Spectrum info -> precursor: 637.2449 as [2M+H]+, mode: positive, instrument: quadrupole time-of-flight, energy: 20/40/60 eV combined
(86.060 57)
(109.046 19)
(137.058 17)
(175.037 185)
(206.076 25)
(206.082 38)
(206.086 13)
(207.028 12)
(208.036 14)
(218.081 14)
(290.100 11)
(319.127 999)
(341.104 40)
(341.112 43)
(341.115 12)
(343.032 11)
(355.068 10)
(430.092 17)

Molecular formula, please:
C14H17F3N2O3
Identify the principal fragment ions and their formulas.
206.082 C11H12NO3+, 86.060 C4H8NO+
What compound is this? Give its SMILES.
C(c1ccccc1OC(F)(F)F)N(C)C(=O)C1CNCCO1
